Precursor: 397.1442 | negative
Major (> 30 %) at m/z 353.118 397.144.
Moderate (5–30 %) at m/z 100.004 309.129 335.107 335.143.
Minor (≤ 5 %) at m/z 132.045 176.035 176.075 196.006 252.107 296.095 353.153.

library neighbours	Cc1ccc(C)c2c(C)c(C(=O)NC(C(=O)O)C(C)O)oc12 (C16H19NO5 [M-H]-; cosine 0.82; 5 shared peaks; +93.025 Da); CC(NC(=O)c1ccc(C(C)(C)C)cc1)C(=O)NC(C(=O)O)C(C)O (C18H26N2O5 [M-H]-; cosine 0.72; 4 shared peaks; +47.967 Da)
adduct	[M-H]-
formula	C18H26N2O6S
smiles	CC(O)C(NC(=O)c1cccc(S(=O)(=O)N(C)C2CCCCC2)c1)C(=O)O
name	2-({3-[cyclohexyl(methyl)sulfamoyl]phenyl}formamido)-3-hydroxybutanoic acid
instrument	Bruker timsTOF Pro 2
collision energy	20 eV
ccs	193.4
